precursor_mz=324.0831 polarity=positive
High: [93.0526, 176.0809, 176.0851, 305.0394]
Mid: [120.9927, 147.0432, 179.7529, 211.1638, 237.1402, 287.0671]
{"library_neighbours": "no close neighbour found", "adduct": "[M+H]+", "formula": "C14H17N3O2S2", "groups": "primary amine, sulfonamide, benzene ring, thiazole", "smiles": "c1cc(-c2csc(C3(N)CCCC3)n2)ccc1S(N)(=O)=O", "name": "4-[2-(1-aminocyclopentyl)-1,3-thiazol-4-yl]benzene-1-sulfonamide", "instrument": "Bruker timsTOF Pro 2", "collision_energy": "40 eV", "ccs": "219.5"}
